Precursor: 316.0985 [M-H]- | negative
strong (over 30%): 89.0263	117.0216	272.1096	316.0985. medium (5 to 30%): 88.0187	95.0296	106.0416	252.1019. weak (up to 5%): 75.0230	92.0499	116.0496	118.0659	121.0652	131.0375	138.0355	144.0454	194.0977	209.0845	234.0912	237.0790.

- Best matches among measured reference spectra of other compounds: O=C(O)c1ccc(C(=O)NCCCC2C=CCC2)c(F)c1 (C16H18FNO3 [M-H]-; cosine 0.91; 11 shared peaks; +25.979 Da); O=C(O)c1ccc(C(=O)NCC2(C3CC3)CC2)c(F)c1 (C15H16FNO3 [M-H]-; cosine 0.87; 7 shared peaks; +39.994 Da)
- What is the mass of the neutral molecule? 317.1063
- Formulas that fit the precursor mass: C10H24NO6PS (-1.3 ppm), C17H16FNO4 (-1.8 ppm), C9H18ClF2N5O3 (-2.7 ppm), C10H16FN7O2S (-3.9 ppm); 54 CHNOPSFCl formulas within 10 ppm
- So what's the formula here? C17H16FNO4
- Note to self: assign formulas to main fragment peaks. 272.1096 C16H15FNO2-; 252.1019 C16H14NO2-; 117.0216 C7H3NO-; 106.0416 C7H6O-; 95.0296 C6H4F-
- Canonical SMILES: N(CCc1ccccc1OC)C(=O)c1ccc(C(=O)O)cc1F
- MS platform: Bruker timsTOF Pro 2
- Energy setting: 20/40/60 eV combined
- Collision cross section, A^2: 191.7
